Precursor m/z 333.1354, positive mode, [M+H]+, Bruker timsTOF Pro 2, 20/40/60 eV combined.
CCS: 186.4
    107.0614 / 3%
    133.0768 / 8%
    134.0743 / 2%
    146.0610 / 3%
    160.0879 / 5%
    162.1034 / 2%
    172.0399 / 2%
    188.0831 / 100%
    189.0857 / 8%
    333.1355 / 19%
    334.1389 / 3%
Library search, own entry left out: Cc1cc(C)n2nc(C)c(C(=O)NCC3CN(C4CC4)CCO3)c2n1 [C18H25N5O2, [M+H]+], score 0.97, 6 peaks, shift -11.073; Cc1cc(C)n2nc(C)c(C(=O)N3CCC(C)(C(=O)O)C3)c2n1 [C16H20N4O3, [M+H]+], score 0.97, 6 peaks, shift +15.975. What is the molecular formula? C19H16N4O2. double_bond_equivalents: 14. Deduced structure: Cc1cc(C)n2nc(C)c(C(=O)Oc3ccc4ccncc4c3)c2n1.
